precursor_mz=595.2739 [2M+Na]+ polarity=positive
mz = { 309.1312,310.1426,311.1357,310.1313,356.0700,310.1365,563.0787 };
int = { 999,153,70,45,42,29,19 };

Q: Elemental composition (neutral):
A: C15H18N4O2
Q: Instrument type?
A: Bruker timsTOF Pro 2
Q: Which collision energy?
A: 20 eV
Q: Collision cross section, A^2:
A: 228.5
